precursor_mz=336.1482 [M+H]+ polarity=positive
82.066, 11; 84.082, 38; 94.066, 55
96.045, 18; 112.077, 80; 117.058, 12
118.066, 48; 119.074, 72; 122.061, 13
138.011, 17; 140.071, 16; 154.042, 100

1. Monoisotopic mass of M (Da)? 335.1401
2. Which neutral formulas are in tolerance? C17H22ClN3O2 (+2.6 ppm), C11H24ClF2N3O4 (-4.2 ppm), C10H24F3N5S2 (-4.8 ppm), C15H26FNO2S2 (+6.0 ppm); 49 CHNOPSFCl formulas within 10 ppm
3. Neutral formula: C17H22ClN3O2
4. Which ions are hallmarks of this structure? 84.082 = tetrahydropyridinium (piperidine type)
5. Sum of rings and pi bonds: 8
6. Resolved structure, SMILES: CN1CCC(C(=O)N2CCN(c3ccc(Cl)cc3)CC2)CC1=O
7. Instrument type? Bruker timsTOF Pro 2
8. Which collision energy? 60 eV
9. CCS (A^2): 173.8
